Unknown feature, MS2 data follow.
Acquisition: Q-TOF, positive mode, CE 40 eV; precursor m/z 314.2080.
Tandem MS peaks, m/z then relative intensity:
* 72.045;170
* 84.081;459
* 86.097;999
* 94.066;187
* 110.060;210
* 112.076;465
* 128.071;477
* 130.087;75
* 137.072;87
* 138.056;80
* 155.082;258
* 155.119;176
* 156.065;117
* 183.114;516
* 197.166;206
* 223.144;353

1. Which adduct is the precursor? [M+H]+
2. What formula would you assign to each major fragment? 223.144 C12H19N2O2+, 183.114 C9H15N2O2+, 155.082 C7H11N2O2+, 128.071 C6H10NO2+, 112.076 C6H10NO+, 110.060 C6H8NO+, 86.097 C5H12N+, 84.081 C5H10N+
3. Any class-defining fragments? 84.081 = tetrahydropyridinium (piperidine type)
4. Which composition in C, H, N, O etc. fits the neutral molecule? C15H27N3O4
5. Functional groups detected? carboxylic acid; amide; urea; piperidine
6. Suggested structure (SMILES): CN(C)C(=O)N1CCCC(C(=O)NC(C(=O)O)C(C)(C)C)C1
